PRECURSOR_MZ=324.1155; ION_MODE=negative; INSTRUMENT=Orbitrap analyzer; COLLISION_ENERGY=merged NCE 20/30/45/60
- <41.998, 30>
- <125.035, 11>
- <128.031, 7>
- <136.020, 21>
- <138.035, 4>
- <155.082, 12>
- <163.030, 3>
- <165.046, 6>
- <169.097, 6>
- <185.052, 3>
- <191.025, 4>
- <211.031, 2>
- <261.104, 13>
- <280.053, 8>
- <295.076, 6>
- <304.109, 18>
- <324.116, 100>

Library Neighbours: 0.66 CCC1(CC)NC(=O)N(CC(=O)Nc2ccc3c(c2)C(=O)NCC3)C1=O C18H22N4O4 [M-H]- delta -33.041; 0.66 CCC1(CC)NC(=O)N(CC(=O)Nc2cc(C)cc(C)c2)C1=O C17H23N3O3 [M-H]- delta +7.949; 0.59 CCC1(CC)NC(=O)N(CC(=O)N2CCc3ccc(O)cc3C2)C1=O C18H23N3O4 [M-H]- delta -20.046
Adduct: [M-H]-
Neutral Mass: 325.1238
Candidate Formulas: C10H17F6N3O2 (+0.9 ppm), C13H19F4N3S (-2.5 ppm), C15H17F2N3O3 (-3.1 ppm); 23 CHNOPSFCl formulas within 5 ppm
Formula: C15H17F2N3O3
Precursor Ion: C15H16F2N3O3-
Fragments: 304.109 C15H15FN3O3-; 261.104 C14H14FN2O2-; 155.082 C7H11N2O2-; 125.035 C5H5N2O2-; 41.998 CNO-
Smiles: CCC1(CC)NC(=O)N(CC(=O)Nc2ccc(F)cc2F)C1=O
Name: 2-(4,4-diethyl-2,5-dioxoimidazolidin-1-yl)-N-(2,4-difluorophenyl)acetamide
